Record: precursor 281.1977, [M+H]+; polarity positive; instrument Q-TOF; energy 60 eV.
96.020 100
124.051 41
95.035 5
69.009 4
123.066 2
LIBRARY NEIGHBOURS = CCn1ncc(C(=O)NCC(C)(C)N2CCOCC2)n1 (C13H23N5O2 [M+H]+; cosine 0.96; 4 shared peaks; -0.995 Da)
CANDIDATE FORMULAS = C14H24N4O2 (+1.8 ppm), C11H25FN4O3 (-2.3 ppm), C13H29ClN2O2 (-4.8 ppm); 6 CHNOPSFCl formulas within 10 ppm
FORMULA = C14H24N4O2
FRAGMENTS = 124.051 C5H6N3O+; 96.020 C3H2N3O+
NAME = N-(cyclohexylmethyl)-2-ethyl-N-(2-hydroxyethyl)-2H-1,2,3-triazole-4-carboxamide
SMILES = CCn1ncc(C(=O)N(CCO)CC2CCCCC2)n1
